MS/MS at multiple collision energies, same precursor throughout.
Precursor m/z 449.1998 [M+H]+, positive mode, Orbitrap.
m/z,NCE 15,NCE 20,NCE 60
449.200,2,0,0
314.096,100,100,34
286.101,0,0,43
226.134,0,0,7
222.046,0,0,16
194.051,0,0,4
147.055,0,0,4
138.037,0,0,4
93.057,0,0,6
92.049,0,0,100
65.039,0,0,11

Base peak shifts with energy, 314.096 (C16H16N3O2S+) first, then 92.049 (C6H6N+) at the top of the ramp.
Q: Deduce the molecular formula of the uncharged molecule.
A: C25H28N4O2S
Q: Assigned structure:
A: Cc1cc(C)c(NC(=O)CSc2nc(=O)n(Cc3ccncc3)c3c2CCCC3)c(C)c1
